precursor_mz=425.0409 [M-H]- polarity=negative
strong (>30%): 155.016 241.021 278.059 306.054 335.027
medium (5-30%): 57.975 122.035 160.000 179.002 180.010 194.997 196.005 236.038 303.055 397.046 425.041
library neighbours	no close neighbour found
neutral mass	426.0490
formula	C16H18N4O4S3
groups	amide, lactam, sulfonamide, thioether, benzene ring
smiles	CCSc1nnc(NC(=O)C2CCC(=O)N2S(=O)(=O)c2ccc(C)cc2)s1
name	N-[5-(ETHYLSULFANYL)-1,3,4-THIADIAZOL-2-YL]-1-(4-METHYLBENZENESULFONYL)-5-OXOPYRROLIDINE-2-CARBOXAMIDE
instrument	Orbitrap ID-X
collision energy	NCE 30
